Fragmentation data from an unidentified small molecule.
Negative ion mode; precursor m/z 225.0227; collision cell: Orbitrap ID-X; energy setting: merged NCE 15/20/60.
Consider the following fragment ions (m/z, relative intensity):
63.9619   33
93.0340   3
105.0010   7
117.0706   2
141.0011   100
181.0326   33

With [M-H]- as the ion type, we get M = 225.0227 + 1.0073 = 226.0300.
Formula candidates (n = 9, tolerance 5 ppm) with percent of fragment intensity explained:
C10H10O4S 0.0 ppm, 100%
C9H8FN2O2P -3.4 ppm, 21%
C5H11ClN4O2S +3.8 ppm, 78%
Formula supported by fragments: C10H10O4S, 0.0 ppm, RDBE 6.
Assign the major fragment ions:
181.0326 C9H9O2S-, loss of carbon dioxide (CO2)
141.0011 C6H5O2S-, loss of C4H4O2
105.0010 C3H5O2S-, loss of C7H4O2
63.9619 O2S-, loss of C10H9O2
Pieces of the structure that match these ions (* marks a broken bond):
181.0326 *C1(S(=O)(=O)c2ccccc2)CC1
141.0011 *S(=O)(=O)c1ccccc1
105.0010 *C1(S(*)(=O)=O)CC1
The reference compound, O=C(O)C1(S(=O)(=O)c2ccccc2)CC1, has the formula C10H10O4S.
